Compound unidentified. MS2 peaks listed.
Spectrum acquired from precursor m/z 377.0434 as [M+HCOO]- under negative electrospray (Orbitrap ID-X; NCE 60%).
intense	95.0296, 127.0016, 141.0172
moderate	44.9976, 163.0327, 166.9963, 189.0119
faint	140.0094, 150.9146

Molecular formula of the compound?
C16H13FN2OS2
Identify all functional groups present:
amide, thioether, benzene ring, thiazole, aryl fluoride
Proposed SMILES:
Cc1nc2cc(NC(=O)CSc3ccc(F)cc3)ccc2s1
